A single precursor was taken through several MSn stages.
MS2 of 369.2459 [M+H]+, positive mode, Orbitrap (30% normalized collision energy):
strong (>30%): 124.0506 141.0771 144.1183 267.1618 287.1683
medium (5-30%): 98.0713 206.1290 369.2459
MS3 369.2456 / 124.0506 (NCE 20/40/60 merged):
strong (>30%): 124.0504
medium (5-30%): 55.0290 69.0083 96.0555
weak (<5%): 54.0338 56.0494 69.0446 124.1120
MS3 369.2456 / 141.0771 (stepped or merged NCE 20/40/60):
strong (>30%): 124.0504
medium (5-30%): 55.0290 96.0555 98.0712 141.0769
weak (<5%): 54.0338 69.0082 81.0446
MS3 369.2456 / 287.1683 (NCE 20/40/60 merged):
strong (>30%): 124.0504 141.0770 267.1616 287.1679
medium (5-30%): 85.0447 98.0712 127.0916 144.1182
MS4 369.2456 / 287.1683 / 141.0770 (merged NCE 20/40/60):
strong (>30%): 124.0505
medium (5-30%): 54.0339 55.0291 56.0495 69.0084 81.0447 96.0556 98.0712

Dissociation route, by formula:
C19H31F2N4O+, minus C14H25F2N gives C5H6N3O+
C19H31F2N4O+, minus C14H22F2 gives C5H9N4O+
C19H31F2N4O+, minus C6H10 gives C13H21F2N4O+, minus C8H12F2 gives C5H9N4O+
{"formula": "C19H30F2N4O", "smiles": "Cc1cn(C2CCCCC2)nc1NC(=O)NC(C)C1CCC(F)(F)CC1"}
